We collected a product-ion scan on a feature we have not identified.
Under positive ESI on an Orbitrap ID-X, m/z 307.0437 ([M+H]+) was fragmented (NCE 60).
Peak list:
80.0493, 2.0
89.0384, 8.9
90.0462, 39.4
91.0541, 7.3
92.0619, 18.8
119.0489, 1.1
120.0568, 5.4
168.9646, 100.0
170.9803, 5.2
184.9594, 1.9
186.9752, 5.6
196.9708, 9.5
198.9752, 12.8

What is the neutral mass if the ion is [M+H]+? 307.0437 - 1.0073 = 306.0364 Da.
Allowing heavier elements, C14H15BrN2O fits at -1.1 ppm (RDBE 8).
How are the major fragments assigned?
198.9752 C8H8BrO+, loss of C6H8N2
186.9752 C7H8BrO+, loss of C7H8N2
170.9803 C7H8Br+, loss of C7H8N2O
168.9646 C7H6Br+, loss of C7H10N2O
120.0568 C8H8O+, loss of C6H8BrN2
92.0619 C7H8+, loss of C7H8BrN2O
91.0541 C7H7+, loss of C7H9BrN2O; benzyl/tropylium
90.0462 C7H6+, loss of C7H10BrN2O
89.0384 C7H5+, loss of C7H11BrN2O
Best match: 1-(5-bromo-2-methoxyphenyl)-N-(pyridin-4-ylmethyl)methanamine (C14H15BrN2O), SMILES C(NCc1cc(Br)ccc1OC)c1ccncc1
